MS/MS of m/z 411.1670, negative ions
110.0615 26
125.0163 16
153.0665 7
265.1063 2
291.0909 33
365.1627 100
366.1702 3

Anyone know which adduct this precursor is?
[M+HCOO]-
Formulas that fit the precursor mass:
C13H22N10OS (-2.9 ppm), C13H19FN10O2 (+3.1 ppm), C19H27ClN2O3 (-6.1 ppm), C16H30O7S (-6.6 ppm), C10H20F6N8 (-7.4 ppm); 67 CHNOPSFCl formulas within 10 ppm
Deduce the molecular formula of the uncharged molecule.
C19H27ClN2O3
What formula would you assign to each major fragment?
365.1627 C19H26ClN2O3-, 291.0909 C15H16ClN2O2-, 153.0665 C7H9N2O2-, 125.0163 C7H6Cl-, 110.0615 C6H8NO-
Please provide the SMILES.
C1CC(C(=O)NCCc2ccc(Cl)cc2)CN(C(=O)OC(C)(C)C)C1
Name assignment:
tert-butyl 3-{[2-(4-chlorophenyl)ethyl]carbamoyl}piperidine-1-carboxylate
Which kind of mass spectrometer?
Bruker timsTOF Pro 2
Which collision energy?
stepped 20/40/60 eV
Collision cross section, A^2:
200.7
